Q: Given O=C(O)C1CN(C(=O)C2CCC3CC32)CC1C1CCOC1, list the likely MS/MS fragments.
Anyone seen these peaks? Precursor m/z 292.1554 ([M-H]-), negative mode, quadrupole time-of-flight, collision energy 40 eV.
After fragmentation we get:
81.0710	3 (C6H9-)
83.0501	6 (C5H7O-)
124.0765	100 (C7H10NO-)
164.1079	2 (C10H14NO-)
184.0980	7 (C9H14NO3-)
218.1555	25 (C14H20NO-)
219.1392	2 (C14H19O2-)
230.1544	4 (C15H20NO-)
248.1665	12 (C15H22NO2-)
292.1561	4 (C16H22NO4-)
